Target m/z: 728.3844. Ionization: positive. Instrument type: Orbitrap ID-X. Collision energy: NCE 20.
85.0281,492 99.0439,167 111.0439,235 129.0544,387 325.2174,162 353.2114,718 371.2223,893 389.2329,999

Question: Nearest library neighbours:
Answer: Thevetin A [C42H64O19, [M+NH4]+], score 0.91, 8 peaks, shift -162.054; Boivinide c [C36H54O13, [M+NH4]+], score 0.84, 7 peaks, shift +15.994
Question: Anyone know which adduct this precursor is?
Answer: [M+NH4]+
Question: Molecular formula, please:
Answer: C36H54O14
Question: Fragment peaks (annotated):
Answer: 389.2329 C23H33O5+, 371.2223 C23H31O4+, 353.2114 C23H29O3+
Question: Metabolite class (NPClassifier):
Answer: Terpenoids > Steroids
Question: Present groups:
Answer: lactone, aldehyde, alcohol, methoxy, glycoside, steroid-type tetracycle
Question: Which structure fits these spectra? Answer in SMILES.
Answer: COC1C(O)C(OC2CCC3(C=O)C(CCC4C3CCC3(C)C(C5=CC(=O)OC5)CCC43O)C2)OC(C)C1OC1OC(CO)C(O)C(O)C1O
Question: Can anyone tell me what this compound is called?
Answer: Boivinide A
Question: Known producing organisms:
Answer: Strophanthus boivinii, Apocynum cannabinum
